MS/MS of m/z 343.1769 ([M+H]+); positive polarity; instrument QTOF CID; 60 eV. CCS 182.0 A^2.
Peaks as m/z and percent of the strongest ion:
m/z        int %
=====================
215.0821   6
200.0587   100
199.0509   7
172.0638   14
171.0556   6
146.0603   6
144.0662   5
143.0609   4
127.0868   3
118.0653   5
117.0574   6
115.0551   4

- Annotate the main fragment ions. 215.0821 C12H11N2O2+, 200.0587 C11H8N2O2+, 199.0509 C11H7N2O2+, 172.0638 C10H8N2O+, 171.0556 C10H7N2O+
- Formula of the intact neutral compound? C18H22N4O3
- Anyone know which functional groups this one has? amide; lactam; methoxy; benzene ring; piperazine; pyrazole
- Assigned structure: O(C)c1ccccc1-c1nn(C)cc1C(=O)N1CCN(C)C(=O)C1C
